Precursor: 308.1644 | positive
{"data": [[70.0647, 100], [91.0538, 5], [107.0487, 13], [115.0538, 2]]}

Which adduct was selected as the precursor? [M+H-H2O]+
Candidate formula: C20H23NO3
MS2 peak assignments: 107.0487 C7H7O+; 91.0538 C7H7+; 70.0647 C4H8N+
Please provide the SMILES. O=C(Cc1ccc(O)cc1)N1CCCC1CC(O)c1ccccc1
MS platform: Orbitrap ID-X
Energy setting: NCE 60
